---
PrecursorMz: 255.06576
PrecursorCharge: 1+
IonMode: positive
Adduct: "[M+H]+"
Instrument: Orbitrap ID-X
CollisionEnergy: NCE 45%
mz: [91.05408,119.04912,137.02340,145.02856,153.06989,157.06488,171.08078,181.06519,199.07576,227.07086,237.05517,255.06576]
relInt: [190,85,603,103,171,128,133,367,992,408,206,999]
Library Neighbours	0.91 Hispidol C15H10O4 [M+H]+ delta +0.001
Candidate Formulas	C8H16ClN2O3P (-0.9 ppm), C6H12FN4O4P (+1.8 ppm), C15H10O4 (+2.3 ppm), C13H12F2OS (+3.1 ppm); 13 CHNOPSFCl formulas within 5 ppm
Formula	C15H10O4
Np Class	Shikimates and Phenylpropanoids; Isoflavonoids; Isoflavones
Smiles	O=c1c(-c2ccc(O)cc2)coc2cc(O)ccc12
Name	daidzein
Main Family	Fabaceae
